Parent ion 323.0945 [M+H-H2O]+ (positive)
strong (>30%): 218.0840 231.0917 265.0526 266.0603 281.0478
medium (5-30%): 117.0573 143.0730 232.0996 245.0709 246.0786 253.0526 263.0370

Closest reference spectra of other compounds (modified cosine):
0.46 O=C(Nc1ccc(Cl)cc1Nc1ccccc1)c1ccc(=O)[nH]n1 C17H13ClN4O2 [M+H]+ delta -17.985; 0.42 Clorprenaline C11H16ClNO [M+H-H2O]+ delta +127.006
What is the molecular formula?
C19H17ClN2O2
Assign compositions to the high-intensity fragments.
265.0526 C16H10ClN2+, 231.0917 C16H11N2+, 218.0840 C15H10N2+
For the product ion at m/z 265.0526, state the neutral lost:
C3H6O
Give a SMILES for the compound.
N1(CCC)C(=O)C(O)(c2c[nH]c3ccccc23)c2cc(Cl)ccc21
Identify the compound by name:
5-chloro-1-propyl-3-hydroxy-1,3-dihydro-3,3'-(1'H,2H)-bisindol-2-one
Which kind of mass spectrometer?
Orbitrap ID-X
Which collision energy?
NCE 60%
